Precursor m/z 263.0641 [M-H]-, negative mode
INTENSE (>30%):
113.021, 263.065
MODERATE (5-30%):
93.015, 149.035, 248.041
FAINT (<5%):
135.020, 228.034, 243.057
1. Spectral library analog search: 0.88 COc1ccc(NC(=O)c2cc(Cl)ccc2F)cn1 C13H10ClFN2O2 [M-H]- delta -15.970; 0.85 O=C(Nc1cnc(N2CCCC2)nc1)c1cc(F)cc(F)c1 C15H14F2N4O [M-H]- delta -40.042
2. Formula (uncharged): C13H10F2N2O2
3. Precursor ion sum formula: C13H9F2N2O2-
4. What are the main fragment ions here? 248.041 C12H6F2N2O2-; 149.035 C7H5N2O2-; 113.021 C6H3F2-; 93.015 C6H2F-
5. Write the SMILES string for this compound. COc1ccc(NC(=O)c2ccc(F)cc2F)cn1
6. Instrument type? Bruker timsTOF Pro 2
7. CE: 20 eV
8. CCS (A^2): 156.7
